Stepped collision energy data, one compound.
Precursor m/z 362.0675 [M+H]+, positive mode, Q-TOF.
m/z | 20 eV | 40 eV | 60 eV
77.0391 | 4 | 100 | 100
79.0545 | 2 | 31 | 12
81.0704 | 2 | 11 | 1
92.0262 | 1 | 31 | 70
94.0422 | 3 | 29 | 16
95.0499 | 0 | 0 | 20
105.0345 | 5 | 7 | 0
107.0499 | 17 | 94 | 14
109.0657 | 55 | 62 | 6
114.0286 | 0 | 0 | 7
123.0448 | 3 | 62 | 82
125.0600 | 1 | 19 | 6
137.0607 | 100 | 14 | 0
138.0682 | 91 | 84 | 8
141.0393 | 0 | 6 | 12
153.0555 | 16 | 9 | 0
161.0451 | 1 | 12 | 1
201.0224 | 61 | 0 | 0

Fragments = 201.0224 C8H9O4S+, 125.0600 C7H9O2+, 92.0262 C6H4O+, 81.0704 C6H9+, 79.0545 C6H7+, 77.0391 C6H5+
Formula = C15H14F3NO4S
Smiles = COc1ccc(OC)c(S(=O)(=O)Nc2ccccc2C(F)(F)F)c1
Name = 2,5-dimethoxy-N-[2-(trifluoromethyl)phenyl]benzene-1-sulfonamide
